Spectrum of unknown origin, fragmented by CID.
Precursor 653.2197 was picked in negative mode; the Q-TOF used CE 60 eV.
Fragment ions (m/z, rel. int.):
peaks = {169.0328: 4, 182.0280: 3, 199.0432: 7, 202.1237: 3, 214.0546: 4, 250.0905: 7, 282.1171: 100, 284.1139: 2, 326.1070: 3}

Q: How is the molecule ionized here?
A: [2M-H]-
Q: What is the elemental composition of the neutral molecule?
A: C15H21NO5S
Q: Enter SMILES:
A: COc1cc(C)cc(C)c1S(=O)(=O)N1CC(C)C(C(=O)O)C1
Q: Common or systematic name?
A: rac-(3R,4R)-1-(2-methoxy-4,6-dimethylbenzenesulfonyl)-4-methylpyrrolidine-3-carboxylic acid
